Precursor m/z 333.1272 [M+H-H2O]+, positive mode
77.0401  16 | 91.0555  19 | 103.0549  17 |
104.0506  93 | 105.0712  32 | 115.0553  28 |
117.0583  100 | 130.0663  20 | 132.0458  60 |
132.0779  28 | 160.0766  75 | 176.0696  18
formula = C17H22N2O4S
fragments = 160.0766 C10H10NO+, 117.0583 C8H7N+, 104.0506 C7H6N+
rdbe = 8
smiles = O=C1CCCN1c1ccc(S(=O)(=O)N2CCC(O)(C3CC3)C2)cc1
instrument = Bruker timsTOF Pro 2
collision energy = 60 eV
ccs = 184.5
